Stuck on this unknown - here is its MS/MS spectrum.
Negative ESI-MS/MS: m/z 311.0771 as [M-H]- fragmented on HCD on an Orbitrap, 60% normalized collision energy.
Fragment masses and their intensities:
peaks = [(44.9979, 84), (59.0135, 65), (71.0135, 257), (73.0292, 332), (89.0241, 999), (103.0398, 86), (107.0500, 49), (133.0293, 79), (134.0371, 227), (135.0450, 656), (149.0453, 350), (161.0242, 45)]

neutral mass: 312.0845
precursor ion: C14H15O8-
fragments: 149.0453 C5H9O5-; 135.0450 C8H7O2-; 134.0371 C8H6O2-; 103.0398 C4H7O3-; 89.0241 C3H5O3-; 73.0292 C3H5O2-; 71.0135 C3H3O2-; 44.9979 CHO2-
neutral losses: C9H6O3 (a caffeoyl unit) to 149.0453
diagnostic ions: 59.0135 = acetate or sugar cross-ring ion
formula: C14H16O8
rdbe: 7
class: Phenylpropanoids and polyketides > Cinnamic acids and derivatives > Hydroxycinnamic acids and derivatives
np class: Shikimates and Phenylpropanoids; Phenylpropanoids (C6-C3)
groups: carboxylic acid, ester, phenol, alcohol, benzene ring
smiles: c1cc(O)c(O)cc1C=CC(=O)OC(C)(C(=O)O)C(O)CO
name: (2S,3S)-2-[(E)-3-(3,4-dihydroxyphenyl)prop-2-enoyl]oxy-3,4-dihydroxy-2-methylbutanoic acid
reported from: Bidens pilosa
